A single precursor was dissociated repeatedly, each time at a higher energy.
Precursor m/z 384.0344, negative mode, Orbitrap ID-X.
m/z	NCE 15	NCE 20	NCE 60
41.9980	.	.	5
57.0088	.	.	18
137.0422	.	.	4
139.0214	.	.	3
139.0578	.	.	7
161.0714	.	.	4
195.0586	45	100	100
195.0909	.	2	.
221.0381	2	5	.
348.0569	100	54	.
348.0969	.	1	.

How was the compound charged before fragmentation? [M+Cl]-. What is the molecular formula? C16H16ClN3O2S. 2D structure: O=C(NNC(=O)c1csc2c1CCCC2)Nc1cccc(Cl)c1.
